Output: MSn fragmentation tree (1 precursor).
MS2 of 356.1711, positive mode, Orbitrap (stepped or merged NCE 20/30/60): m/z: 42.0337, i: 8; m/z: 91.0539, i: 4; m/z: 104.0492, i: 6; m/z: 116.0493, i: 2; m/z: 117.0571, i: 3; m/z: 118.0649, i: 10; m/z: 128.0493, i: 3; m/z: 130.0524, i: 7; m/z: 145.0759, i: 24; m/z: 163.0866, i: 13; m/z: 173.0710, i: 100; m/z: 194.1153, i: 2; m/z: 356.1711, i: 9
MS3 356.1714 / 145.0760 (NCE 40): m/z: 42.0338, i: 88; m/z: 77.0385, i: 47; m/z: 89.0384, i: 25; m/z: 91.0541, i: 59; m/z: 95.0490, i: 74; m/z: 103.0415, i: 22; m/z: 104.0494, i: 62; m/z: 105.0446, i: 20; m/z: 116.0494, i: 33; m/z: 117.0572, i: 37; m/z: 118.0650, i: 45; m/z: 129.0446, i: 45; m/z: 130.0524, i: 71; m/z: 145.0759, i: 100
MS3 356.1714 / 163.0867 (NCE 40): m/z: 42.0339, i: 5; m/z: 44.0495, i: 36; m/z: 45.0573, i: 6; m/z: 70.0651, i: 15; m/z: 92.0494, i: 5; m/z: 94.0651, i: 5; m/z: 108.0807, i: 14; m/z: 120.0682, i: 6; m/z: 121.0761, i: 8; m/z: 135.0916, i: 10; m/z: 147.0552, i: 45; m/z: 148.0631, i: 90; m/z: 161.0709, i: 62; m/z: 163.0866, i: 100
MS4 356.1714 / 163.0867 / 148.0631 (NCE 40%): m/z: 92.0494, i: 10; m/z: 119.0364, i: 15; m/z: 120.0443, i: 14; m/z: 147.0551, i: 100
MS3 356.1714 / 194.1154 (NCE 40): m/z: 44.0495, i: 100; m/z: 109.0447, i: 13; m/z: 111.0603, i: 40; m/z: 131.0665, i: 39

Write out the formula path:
C18H22N5O3+, minus C9H13N3O3 gives C9H9N2+
C18H22N5O3+, minus C9H11N3O2 gives C9H11N2O+, minus CH3 gives C8H8N2O+
1. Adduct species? [M+H]+
2. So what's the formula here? C18H21N5O3
3. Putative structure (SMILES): CN1C(=O)NC2(CCN(C(=O)c3cc(C#N)cc(N(C)C)c3)CC2)C1=O
